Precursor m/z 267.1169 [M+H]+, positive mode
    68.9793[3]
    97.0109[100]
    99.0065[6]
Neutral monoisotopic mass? 266.1089
Best-fit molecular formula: C13H18N2O2S
Annotated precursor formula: C13H19N2O2S+
What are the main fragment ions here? 97.0109 C5H5S+
Does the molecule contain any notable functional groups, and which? amide, lactam, thiophene
State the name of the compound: N,1-dimethyl-2-oxo-N-[(thiophen-3-yl)methyl]piperidine-4-carboxamide
Best-matching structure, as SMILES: CN1CCC(C(=O)N(C)Cc2ccsc2)CC1=O
Which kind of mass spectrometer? Bruker timsTOF Pro 2
Energy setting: 60 eV
CCS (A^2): 159.0
